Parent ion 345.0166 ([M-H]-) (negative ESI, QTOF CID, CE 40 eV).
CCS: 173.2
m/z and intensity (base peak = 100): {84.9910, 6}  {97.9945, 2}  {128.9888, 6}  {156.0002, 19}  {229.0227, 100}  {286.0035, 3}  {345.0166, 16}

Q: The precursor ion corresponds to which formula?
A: C13H8F3N2O4S-
Q: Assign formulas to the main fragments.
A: 156.0002 C5H4N2O2S-; 128.9888 C4H3NO2S-; 84.9910 CF3O-
Q: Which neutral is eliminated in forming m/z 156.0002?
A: C8H4F3O2
Q: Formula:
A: C13H9F3N2O4S
Q: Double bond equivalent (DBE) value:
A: 9
Q: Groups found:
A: ester, amide, methoxy, benzene ring, thiazole, trifluoromethyl
Q: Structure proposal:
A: COC(=O)c1cnc(NC(=O)c2ccc(OC(F)(F)F)cc2)s1
